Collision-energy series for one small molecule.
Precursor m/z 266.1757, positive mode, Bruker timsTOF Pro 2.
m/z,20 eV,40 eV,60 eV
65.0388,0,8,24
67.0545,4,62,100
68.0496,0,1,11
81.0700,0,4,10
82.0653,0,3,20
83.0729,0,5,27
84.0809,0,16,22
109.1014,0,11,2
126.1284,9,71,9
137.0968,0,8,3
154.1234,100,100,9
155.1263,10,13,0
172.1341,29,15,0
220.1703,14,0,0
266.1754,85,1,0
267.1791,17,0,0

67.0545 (C5H7+) becomes the base peak at high energy, while 154.1234 (C9H16NO+) holds that role at low energy.
Adduct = [M+H]+
Fragments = 220.1703 C14H22NO+; 172.1341 C9H18NO2+; 154.1234 C9H16NO+; 126.1284 C8H16N+; 109.1014 C8H13+; 84.0809 C5H10N+; 83.0729 C5H9N+; 82.0653 C5H8N+
Formula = C15H23NO3
Smiles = CC(C)(C(=O)O)C1CCCN(C(=O)C2CC=CC2)C1
Name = 2-[1-(cyclopent-3-ene-1-carbonyl)piperidin-3-yl]-2-methylpropanoic acid
